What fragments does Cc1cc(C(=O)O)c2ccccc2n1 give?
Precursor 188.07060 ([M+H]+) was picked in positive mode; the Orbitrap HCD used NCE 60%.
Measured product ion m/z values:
77.03827:29 "C6H5+"; 91.05393:20; 95.04888:45; 103.05395:42; 115.05402:40; 116.04929:11; 117.05710:23; 118.06491:19; 128.04928:43 "C9H6N+"; 142.06503:29 "C10H8N+"; 143.07286:65 "C10H9N+"; 144.08064:100 "C10H10N+"; 146.05997:15 "C9H8NO+"; 160.07562:92 "C10H10NO+"; 188.07068:14 "C11H10NO2+"
